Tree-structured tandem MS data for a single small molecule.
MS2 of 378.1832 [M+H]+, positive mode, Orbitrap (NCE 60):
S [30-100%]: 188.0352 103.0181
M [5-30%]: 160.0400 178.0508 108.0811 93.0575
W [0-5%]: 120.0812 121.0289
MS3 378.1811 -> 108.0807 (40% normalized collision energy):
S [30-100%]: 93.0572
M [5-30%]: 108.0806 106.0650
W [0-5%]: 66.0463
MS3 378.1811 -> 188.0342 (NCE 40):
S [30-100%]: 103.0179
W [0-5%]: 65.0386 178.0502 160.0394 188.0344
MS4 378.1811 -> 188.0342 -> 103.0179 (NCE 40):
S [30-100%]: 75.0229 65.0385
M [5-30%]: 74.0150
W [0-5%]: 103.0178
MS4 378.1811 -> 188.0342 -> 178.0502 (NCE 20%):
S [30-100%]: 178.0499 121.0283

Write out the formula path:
C22H24N3O3+ -(C15H14N2O3)-> C7H10N+
C22H24N3O3+ -(C12H18N2)-> C10H6NO3+ -(C3H3NO2)-> C7H3O+
formula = C22H23N3O3
smiles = CN1C(=O)c2ccc(C(=O)N3CCC(N(C)c4ccccc4)CC3)cc2C1=O
